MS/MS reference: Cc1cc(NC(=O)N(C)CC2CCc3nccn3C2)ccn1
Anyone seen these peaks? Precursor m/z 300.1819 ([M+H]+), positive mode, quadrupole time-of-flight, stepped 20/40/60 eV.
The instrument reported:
# m/z, intensidad, asignación
300.182, 77, C16H22N5O+
166.134, 30, C9H16N3+
135.092, 4, C8H11N2+
135.056, 100, C7H7N2O+
133.076, 5, C8H9N2+
123.091, 2, C7H11N2+
121.076, 6, C7H9N2+
119.024, 3, C6H3N2O+
